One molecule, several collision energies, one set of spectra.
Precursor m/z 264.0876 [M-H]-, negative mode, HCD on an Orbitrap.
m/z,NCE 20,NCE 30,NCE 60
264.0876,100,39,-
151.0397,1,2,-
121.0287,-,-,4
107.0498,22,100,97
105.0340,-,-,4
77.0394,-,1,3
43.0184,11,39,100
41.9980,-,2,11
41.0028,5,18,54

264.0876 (C13H14NO5-) dominates at low energy and 43.0184 (C2H3O-) at high energy.
1. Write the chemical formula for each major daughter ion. 107.0498 C7H7O-, 43.0184 C2H3O-, 41.9980 CNO-, 41.0028 C2HO-
2. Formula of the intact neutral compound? C13H15NO5
3. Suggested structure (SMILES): O=C(O)C1CN(C(=O)OCc2ccccc2)CCO1
